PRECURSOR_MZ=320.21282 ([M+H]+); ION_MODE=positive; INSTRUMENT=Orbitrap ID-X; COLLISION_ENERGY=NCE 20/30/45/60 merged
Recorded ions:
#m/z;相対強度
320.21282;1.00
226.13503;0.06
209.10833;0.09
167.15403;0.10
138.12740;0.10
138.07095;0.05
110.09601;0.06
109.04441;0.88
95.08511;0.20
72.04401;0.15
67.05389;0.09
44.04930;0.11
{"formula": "C18H26FN3O", "smiles": "O=C(CN1CCNCC12CCCCC2)NCc1ccc(F)cc1"}
